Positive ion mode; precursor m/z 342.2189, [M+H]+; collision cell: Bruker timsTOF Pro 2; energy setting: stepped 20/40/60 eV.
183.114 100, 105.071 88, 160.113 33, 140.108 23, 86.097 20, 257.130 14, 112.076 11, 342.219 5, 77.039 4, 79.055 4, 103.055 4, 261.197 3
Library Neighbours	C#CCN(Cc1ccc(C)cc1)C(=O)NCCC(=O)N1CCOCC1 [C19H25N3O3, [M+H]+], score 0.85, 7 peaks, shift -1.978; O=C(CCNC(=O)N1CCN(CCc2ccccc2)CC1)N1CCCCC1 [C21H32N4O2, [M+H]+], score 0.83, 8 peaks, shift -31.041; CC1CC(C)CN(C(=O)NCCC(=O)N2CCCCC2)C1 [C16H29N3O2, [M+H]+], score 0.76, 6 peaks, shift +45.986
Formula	C20H27N3O2
Fragments	183.114 C9H15N2O2+; 160.113 C11H14N+; 105.071 C8H9+
Rdbe	9
Smiles	C#CCN(Cc1ccc(C)cc1)C(=O)NCCC(=O)N1CCCCC1
